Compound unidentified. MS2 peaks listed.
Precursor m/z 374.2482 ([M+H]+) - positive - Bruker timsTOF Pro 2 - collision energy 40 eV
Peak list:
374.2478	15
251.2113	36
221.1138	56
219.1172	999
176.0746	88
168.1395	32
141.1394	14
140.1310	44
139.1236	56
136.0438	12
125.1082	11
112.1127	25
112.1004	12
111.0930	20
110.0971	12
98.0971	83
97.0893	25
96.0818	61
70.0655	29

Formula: C18H35N3O3S
Name: N-(cyclohexylmethyl)-3-[4-(N-ethylmethanesulfonamido)piperidin-1-yl]propanamide
Smiles: CCN(C1CCN(CCC(=O)NCC2CCCCC2)CC1)S(C)(=O)=O
